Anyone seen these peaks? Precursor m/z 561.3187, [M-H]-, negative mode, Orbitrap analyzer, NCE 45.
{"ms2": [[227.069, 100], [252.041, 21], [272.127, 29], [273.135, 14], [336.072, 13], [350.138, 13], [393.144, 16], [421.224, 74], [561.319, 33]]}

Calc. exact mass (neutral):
562.3268
Suggest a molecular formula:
C31H42N6O4
Determine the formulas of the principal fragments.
421.224 C24H29N4O3-, 393.144 C20H19N5O4-, 252.041 C13H6N3O3-
SMILES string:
N(C(=O)Nc1ccc(NC(=O)c2ccc(OC3CC(C)(C)N(CC)C(C)(C)C3)cn2)cc1)c1cc(C(C)(C)C)on1
